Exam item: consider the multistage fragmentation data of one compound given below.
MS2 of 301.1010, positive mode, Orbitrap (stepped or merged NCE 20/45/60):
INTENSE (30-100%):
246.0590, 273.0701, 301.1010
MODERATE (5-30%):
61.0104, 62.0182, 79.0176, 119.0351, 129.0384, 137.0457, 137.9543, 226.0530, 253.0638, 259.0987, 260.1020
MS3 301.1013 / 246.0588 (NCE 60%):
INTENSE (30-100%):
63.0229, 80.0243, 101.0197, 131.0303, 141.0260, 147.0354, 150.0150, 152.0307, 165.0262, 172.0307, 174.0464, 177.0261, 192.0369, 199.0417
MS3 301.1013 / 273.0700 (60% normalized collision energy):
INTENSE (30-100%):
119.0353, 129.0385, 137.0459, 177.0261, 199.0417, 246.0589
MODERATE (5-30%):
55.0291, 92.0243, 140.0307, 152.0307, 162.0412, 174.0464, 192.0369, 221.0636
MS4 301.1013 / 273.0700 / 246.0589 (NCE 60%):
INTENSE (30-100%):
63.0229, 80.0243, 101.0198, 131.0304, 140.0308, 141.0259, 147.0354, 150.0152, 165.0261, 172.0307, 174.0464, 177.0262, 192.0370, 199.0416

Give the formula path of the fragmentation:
C14H11F2N6+, minus C3H5N gives C11H6F2N5+
C14H11F2N6+, minus C2H4 gives C12H7F2N6+, minus CHN gives C11H6F2N5+
Fragmented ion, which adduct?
[M+H]+
From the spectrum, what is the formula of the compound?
C14H10F2N6
Chemical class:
Organoheterocyclic compounds > Imidazopyrimidines > Purines and purine derivatives
Annotation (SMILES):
c1nc2c(Nc3cc(F)cc(F)c3)nc(C#N)nc2n1CC
Name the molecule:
Cruzain-IN-1
